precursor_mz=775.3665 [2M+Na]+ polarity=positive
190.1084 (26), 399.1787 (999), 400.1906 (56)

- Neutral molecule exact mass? 376.1899
- Suggest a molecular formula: C22H24N4O2
- MS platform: Bruker timsTOF Pro 2
- Which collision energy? 20 eV
- CCS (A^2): 259.9
